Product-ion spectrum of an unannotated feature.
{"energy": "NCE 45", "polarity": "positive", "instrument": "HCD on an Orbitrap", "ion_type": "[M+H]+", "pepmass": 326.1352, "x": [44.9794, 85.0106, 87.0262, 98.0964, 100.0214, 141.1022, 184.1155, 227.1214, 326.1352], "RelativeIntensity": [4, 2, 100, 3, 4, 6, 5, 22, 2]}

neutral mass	325.1283
precursor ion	C15H24N3OS2+
formula	C15H23N3OS2
rdbe	6
smiles	O=C(NCC1CCN(C2CCSC2)CC1)Nc1cccs1
